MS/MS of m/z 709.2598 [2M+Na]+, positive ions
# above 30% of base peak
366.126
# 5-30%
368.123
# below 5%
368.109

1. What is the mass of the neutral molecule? 343.1354
2. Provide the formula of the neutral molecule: C18H21N3O2S
3. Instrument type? Bruker timsTOF Pro 2
4. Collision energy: 40 eV
5. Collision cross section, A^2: 256.3
